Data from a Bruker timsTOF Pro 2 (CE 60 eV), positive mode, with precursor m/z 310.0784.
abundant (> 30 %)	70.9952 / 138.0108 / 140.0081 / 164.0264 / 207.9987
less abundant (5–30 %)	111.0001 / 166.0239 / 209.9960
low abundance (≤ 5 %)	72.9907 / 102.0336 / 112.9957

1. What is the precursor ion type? [M+H]+
2. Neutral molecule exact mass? 309.0703
3. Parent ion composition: C14H17ClN3OS+
4. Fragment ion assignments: 207.9987 C10H7ClNS+; 111.0001 C6H4Cl+
5. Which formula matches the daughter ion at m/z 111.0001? C6H4Cl+
6. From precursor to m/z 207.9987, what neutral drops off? C4H10N2O
7. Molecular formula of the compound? C14H16ClN3OS
8. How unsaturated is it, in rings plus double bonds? 8
9. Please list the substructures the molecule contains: amide, tertiary amine, benzene ring, thiazole, aryl chloride
10. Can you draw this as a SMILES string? c1(CNC(=O)CN(C)C)cnc(-c2ccc(Cl)cc2)s1
